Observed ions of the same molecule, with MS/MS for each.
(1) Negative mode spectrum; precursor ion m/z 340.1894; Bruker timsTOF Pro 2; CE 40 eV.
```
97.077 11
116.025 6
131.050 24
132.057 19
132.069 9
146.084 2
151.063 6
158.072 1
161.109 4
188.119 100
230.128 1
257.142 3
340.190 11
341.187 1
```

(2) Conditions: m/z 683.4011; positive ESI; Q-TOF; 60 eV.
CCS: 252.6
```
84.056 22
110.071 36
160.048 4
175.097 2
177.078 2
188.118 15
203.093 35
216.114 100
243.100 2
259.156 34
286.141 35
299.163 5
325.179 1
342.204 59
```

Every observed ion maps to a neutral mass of 341.1967 from 340.1894 as [M-H]-, 341.1969 from 683.4011 as [2M+H]+.
Q: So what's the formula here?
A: C17H23N7O
Q: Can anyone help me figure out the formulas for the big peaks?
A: from the [2M+H]+ precursor, 342.204 C17H24N7O+; 286.141 C13H16N7O+; 216.114 C12H14N3O+; 203.093 C10H11N4O+; 110.071 C5H8N3+
Q: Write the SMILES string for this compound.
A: CCC(C)n1ncc2c(C(=O)NC(C)c3nncn3C)cc(C)nc21
